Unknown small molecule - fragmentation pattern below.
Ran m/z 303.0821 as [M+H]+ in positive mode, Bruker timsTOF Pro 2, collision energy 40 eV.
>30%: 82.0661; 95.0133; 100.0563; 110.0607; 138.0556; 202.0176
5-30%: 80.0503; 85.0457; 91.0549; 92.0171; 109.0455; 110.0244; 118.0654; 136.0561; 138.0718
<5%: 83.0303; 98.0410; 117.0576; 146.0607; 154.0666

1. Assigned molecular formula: C12H15FN2O4S
2. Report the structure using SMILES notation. CN(C)S(=O)(=O)c1ccc(C(=O)N2CCC=C(F)C2)o1
